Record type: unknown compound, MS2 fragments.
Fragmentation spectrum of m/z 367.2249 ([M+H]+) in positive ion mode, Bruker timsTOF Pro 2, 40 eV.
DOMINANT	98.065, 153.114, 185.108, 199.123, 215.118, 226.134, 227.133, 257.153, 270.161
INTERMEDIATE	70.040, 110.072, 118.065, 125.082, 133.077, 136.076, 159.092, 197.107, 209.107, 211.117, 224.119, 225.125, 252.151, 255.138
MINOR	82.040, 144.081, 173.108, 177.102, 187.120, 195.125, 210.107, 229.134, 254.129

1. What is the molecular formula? C20H26N6O
2. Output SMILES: Cc1nn(-c2ccccc2)c(C)c1C1COCCN1Cc1ncnn1CC
